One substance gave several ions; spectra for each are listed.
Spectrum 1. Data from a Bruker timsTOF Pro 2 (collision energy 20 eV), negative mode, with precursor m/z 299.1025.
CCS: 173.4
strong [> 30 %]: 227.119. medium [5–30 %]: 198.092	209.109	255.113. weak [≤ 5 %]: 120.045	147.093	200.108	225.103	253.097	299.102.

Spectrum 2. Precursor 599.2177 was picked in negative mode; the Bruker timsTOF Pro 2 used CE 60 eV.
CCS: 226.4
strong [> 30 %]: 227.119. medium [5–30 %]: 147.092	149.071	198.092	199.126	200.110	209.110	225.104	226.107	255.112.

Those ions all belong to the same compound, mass 300.1098 from 299.1025 as [M-H]-; 300.1125 from 599.2177 as [2M-H]-.
- Formula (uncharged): C16H16N2O4
- Label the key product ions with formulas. from the [2M-H]- precursor, 227.119 C14H15N2O-, 225.104 C14H13N2O-, 209.110 C14H13N2-, 199.126 C13H15N2-, 147.092 C9H11N2-
- Molecular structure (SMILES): C1CN(C(=O)c2cc(C)c(C)cn2)C(C(=O)O)c2ccoc21
